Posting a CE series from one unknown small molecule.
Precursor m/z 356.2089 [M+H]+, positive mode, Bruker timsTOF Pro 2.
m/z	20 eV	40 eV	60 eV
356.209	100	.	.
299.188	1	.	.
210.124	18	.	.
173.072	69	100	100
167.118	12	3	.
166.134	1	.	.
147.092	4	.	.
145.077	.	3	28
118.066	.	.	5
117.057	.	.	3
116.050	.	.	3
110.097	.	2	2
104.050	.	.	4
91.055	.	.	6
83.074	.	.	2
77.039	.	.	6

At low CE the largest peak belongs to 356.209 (C19H26N5O2+); by high CE, 173.072 (C10H9N2O+) is largest.
FORMULA: C19H25N5O2
SMILES: Cc1ccc2c(C(=O)NC3(C)CCN(C4CCNC4=O)C3)cnn2c1C
